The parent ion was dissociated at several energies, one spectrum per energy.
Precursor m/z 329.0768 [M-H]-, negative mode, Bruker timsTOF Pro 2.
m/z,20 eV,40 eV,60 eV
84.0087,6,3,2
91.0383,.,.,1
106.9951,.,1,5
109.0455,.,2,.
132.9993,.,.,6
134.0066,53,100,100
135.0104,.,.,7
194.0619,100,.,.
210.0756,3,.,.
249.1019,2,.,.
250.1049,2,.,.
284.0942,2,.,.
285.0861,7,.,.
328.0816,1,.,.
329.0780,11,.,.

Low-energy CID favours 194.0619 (C10H9FNO2-), whereas high-energy CID favours 134.0066 (C7H4NS-).
Q: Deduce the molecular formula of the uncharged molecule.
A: C17H15FN2O2S
Q: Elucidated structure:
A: O=C(NC(CO)Cc1ccc(F)cc1)c1snc2ccccc12
